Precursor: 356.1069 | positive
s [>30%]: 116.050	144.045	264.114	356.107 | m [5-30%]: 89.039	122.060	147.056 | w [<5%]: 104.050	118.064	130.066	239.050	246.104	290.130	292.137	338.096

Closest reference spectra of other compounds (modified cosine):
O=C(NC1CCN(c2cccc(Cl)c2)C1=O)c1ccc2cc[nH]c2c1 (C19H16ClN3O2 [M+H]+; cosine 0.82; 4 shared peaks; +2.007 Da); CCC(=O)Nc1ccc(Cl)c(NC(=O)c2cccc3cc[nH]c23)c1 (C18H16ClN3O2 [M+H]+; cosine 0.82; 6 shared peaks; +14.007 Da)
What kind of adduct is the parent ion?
[M+H]+
Monoisotopic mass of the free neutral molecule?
355.0991
Elemental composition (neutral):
C18H17N3O3S
Proposed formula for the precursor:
C18H18N3O3S+
Peak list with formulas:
264.114 C16H14N3O+; 144.045 C9H6NO+; 116.050 C8H6N+
Key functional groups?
amide; aniline nitrogen; nitrile; sulfonamide; benzene ring
Resolved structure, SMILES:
Cc1cc(C#N)ccc1C(=O)Nc1cccc(N2CCCS2(=O)=O)c1
Instrument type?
Bruker timsTOF Pro 2
Which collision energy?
stepped 20/40/60 eV
Collision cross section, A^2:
185.3
